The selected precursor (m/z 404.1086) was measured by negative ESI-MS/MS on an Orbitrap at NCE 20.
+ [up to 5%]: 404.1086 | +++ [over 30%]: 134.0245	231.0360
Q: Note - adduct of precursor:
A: [M-H]-
Q: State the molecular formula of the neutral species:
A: C22H19N3O3S
Q: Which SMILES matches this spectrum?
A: Cc1ccccc1-c1nnc(COc2ccc(NC(=O)Cc3cccs3)cc2)o1
Q: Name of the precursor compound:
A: N-(4-{[5-(2-METHYLPHENYL)-1,3,4-OXADIAZOL-2-YL]METHOXY}PHENYL)-2-(THIOPHEN-2-YL)ACETAMIDE
